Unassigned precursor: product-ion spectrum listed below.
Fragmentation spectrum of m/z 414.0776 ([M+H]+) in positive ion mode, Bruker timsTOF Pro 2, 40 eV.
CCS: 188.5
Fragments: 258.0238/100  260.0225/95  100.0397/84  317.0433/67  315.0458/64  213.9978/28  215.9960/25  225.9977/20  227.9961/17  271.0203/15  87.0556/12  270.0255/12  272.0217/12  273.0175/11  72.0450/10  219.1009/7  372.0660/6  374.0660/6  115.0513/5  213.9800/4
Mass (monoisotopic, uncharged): 413.0699
Ion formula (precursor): C15H21BrN5O4+
Fragment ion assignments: 315.0458 C11H16BrN4O2+, 258.0238 C9H13BrN3O+, 225.9977 C8H9BrN3+, 213.9978 C7H9BrN3+, 100.0397 C4H6NO2+
Composition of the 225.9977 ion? C8H9BrN3+
Which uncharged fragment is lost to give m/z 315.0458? C4H5NO2
Which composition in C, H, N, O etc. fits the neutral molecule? C15H20BrN5O4
Rings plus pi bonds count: 8
Please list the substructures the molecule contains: amide, aniline nitrogen, pyridine, morpholine, aryl bromide
Annotation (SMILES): CC(=O)NCC(=O)NCC(=O)Nc1cnc(N2CCOCC2)c(Br)c1
Name: N-({[5-bromo-6-(morpholin-4-yl)pyridin-3-yl]carbamoyl}methyl)-2-acetamidoacetamide
